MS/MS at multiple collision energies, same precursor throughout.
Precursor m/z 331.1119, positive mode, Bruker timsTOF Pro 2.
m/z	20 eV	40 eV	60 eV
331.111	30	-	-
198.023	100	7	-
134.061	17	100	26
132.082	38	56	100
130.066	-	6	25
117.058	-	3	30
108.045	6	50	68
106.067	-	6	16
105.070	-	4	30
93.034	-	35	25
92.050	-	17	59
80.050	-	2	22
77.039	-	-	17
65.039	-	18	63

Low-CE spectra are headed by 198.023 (C8H8NO3S+); high-CE spectra are headed by 132.082 (C9H10N+).
1. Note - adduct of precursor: [M+H]+
2. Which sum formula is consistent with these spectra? C17H18N2O3S
3. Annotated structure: CC(=O)Nc1ccc(S(=O)(=O)N2CCCc3ccccc32)cc1
